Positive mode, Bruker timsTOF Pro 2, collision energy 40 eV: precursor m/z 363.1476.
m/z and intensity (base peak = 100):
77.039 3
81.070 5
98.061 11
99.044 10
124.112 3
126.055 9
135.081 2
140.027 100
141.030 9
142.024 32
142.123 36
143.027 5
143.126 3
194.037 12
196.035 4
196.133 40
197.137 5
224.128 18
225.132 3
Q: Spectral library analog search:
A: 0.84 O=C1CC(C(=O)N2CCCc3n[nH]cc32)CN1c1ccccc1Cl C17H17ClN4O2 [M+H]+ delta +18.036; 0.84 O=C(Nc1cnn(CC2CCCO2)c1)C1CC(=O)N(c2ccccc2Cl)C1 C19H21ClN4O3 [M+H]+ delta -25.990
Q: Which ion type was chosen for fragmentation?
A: [M+H]+
Q: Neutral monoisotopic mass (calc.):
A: 362.1397
Q: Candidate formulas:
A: C16H24ClFN2O4 (-1.5 ppm), C19H23ClN2O3 (+1.7 ppm), C12H20ClFN8O2 (+5.9 ppm), C17H22ClF3N2O (+8.4 ppm); 96 CHNOPSFCl formulas within 10 ppm
Q: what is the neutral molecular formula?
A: C19H23ClN2O3
Q: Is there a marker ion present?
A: 77.039 = phenyl
Q: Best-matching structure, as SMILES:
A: O=C1CC(C(=O)N2CCOC3CCCCC32)CN1c1ccc(Cl)cc1
